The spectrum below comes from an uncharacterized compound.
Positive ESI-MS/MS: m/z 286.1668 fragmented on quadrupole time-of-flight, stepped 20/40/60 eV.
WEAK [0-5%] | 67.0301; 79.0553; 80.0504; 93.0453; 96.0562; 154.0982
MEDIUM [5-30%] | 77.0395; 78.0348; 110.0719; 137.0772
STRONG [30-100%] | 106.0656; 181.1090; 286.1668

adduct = [M+H]+
neutral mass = 285.1590
precursor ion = C15H20N5O+
fragments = 181.1090 C8H13N4O+, 106.0656 C7H8N+, 78.0348 C5H4N+
formula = C15H19N5O
rdbe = 9
groups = aniline nitrogen, pyridine, morpholine, pyrimidine
name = 6-(morpholin-4-yl)-N-[1-(pyridin-3-yl)ethyl]pyrimidin-4-amine
smiles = CC(Nc1cc(N2CCOCC2)ncn1)c1cccnc1
